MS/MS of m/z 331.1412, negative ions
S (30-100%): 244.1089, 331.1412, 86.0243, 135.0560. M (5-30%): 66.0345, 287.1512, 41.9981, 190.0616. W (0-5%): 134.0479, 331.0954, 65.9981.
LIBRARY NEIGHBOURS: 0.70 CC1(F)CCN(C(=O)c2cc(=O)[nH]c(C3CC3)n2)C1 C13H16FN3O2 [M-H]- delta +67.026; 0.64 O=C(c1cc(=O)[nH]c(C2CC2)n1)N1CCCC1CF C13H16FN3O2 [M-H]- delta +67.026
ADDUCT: [M-H]-
CANDIDATE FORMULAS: C16H20N4O4 (+0.1 ppm), C14H22F2N4OS (+0.7 ppm), C12H24F3N2O3P (+2.4 ppm), C9H17F5N8 (-3.5 ppm), C12H27F2N2O2PS (-4.3 ppm); 27 CHNOPSFCl formulas within 5 ppm
FORMULA: C16H20N4O4
RDBE: 9
SMILES: O=C(c1cc(=O)[nH]c(C2CC2)n1)N1CCC(N2CCOC2=O)CC1
INSTRUMENT: Orbitrap ID-X
COLLISION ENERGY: NCE 45%
